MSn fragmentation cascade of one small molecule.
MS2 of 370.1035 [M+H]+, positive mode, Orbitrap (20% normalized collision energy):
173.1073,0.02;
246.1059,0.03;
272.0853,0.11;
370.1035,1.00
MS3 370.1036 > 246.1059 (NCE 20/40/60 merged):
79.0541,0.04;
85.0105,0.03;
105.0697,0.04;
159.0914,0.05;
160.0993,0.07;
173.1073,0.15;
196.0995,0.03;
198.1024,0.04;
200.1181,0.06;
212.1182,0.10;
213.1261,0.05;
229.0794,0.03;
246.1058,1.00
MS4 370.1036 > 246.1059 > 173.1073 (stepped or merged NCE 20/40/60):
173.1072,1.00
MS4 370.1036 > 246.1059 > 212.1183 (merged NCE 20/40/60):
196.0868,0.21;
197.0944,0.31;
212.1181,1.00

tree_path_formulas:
C19H20N3OS2+ -(C6H4OS)-> C13H16N3S+ -(H2S)-> C13H14N3+
1. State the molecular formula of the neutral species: C19H19N3OS2
2. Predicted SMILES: Cc1cccc(-n2nc3c(c2NC(=O)Cc2cccs2)CSC3)c1C
